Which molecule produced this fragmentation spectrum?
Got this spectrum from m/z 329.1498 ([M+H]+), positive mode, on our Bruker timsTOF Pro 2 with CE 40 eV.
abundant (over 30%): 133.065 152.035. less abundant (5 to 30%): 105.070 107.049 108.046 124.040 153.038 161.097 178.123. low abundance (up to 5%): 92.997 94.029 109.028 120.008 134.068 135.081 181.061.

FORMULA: C18H20N2O4
SMILES: CCOc1ccc(C2CC2NC(=O)c2c[nH]c(=O)cc2OC)cc1
